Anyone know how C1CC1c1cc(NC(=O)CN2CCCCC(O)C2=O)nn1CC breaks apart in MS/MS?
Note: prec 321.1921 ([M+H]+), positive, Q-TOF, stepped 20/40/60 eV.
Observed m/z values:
Peak | m/z (Th) | rel. int. | ion
:-: | :-: | :-: | :-:
1 | 321.193 | 50 | C16H25N4O3+
2 | 170.082 | 20 | C8H12NO3+
3 | 152.119 | 100 | C8H14N3+
4 | 142.087 | 16 | C7H12NO2+
5 | 124.087 | 19 | C6H10N3+
6 | 114.092 | 24 | C6H12NO+
7 | 96.056 | 4 | 
8 | 85.065 | 4 | C5H9O+
